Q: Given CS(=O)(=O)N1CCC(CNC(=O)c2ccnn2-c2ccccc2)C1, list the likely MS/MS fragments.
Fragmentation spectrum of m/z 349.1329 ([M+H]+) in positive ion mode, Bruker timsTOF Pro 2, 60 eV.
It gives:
M/Z        Relative
---------------------
77.040     11
89.040     25
116.050    86
118.066    9
130.030    12
142.054    26
143.061    16
144.045    18
144.068    7
145.041    14
145.077    18
171.056    100
